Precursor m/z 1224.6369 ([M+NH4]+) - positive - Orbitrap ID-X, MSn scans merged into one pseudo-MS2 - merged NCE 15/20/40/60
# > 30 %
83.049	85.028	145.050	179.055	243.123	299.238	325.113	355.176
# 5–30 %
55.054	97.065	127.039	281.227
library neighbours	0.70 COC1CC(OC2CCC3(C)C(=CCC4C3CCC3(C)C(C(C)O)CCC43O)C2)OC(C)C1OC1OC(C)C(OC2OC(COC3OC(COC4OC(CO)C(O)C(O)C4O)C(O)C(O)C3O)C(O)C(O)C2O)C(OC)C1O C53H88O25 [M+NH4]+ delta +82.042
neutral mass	1206.6033
formula	C58H94O26
precursor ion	C58H98NO26+
fragments	355.176 C18H27O7+; 325.113 C12H21O10+; 85.028 C4H5O2+
name	Hoodigoside L
smiles	CC=C(C)C(=O)OC1C(C)OC(OC2C(C)OC(OC3CCC4(C)C(=CCC5C4CCC4(C)C(C(C)OC6OC(COC7OC(COC8OC(CO)C(O)C(O)C8O)C(O)C(O)C7O)C(O)C(O)C6O)CCC54O)C3)CC2OC)C(O)C1OC
